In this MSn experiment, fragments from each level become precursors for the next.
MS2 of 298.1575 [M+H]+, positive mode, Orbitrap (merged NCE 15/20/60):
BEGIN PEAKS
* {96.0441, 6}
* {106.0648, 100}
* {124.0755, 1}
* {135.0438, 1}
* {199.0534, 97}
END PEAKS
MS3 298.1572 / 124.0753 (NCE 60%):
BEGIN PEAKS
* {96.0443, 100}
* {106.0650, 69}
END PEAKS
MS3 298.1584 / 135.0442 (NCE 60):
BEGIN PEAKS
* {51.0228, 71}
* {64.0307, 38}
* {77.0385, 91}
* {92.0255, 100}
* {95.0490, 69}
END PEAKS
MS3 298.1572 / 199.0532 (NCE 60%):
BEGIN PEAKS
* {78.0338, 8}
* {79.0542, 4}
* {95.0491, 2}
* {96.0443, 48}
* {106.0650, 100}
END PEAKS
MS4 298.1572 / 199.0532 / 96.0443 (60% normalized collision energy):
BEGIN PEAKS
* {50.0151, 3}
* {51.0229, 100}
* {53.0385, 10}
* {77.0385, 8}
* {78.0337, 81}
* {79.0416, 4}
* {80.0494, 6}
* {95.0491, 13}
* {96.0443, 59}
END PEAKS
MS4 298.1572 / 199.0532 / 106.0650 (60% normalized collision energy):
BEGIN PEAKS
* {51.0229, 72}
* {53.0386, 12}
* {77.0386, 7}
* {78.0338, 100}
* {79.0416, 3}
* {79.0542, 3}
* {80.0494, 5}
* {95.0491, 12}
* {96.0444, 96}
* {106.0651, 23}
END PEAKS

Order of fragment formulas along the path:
C14H24N3O2S+, minus C6H13N gives C8H11N2O2S+, minus CH3NO2S gives C7H8N+
What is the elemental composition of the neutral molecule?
C14H23N3O2S
Structure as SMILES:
CC1CCN(S(=O)(=O)N(C)C(C)c2ccccn2)CC1
